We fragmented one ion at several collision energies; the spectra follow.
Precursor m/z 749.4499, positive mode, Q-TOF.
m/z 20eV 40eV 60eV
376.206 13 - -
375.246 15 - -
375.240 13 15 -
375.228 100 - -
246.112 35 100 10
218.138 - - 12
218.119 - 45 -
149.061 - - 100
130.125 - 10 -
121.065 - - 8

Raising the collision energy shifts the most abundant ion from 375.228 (C21H31N2O4+) to 149.061 (C9H9O2+).
1. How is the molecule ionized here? [2M+H]+
2. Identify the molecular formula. C21H30N2O4
3. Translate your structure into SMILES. CCOc1ccccc1C(=O)N1CCCC1C(=O)N1CCCC(OC)CC1
